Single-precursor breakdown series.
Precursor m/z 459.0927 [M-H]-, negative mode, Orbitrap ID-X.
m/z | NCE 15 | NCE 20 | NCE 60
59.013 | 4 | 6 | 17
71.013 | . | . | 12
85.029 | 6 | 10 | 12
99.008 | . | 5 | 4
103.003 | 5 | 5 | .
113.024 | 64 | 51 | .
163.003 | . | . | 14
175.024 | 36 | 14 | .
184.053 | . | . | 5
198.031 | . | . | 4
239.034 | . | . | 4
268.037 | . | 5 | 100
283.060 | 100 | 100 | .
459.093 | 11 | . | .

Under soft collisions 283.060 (C16H11O5-) leads; under hard collisions 268.037 (C15H8O5-) leads.
FRAGMENTS: 283.060 C16H11O5-; 268.037 C15H8O5-; 175.024 C6H7O6-; 113.024 C5H5O3-; 85.029 C4H5O2-; 71.013 C3H3O2-; 59.013 C2H3O2-
FORMULA: C22H20O11
SMILES: COc1c(OC2OC(C(=O)O)C(O)C(O)C2O)cc(O)c2c(=O)cc(-c3ccccc3)oc12
NAME: Wogonoside
